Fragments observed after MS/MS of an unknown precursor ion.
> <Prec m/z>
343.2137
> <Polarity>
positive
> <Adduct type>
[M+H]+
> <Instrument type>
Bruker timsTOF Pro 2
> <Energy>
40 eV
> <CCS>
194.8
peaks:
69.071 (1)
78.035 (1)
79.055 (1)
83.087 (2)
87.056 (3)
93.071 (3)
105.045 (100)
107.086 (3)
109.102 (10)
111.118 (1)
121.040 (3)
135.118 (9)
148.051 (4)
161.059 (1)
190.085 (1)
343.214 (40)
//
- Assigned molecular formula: C19H26N4O2
- Structure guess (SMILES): O=C(CC(C)C1CCCCC1)N(C)Cc1nc(-c2cccnc2)no1
